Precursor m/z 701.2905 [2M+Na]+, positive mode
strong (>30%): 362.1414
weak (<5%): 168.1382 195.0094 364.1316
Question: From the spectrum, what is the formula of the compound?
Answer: C17H25NO4S
Question: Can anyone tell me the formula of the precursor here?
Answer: C34H50N2NaO8S2+
Question: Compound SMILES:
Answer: CC(C1CC1)N(C)C(=O)CCCOc1ccc(S(C)(=O)=O)cc1
Question: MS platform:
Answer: Bruker timsTOF Pro 2
Question: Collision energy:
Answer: 40 eV
Question: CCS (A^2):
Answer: 241.4
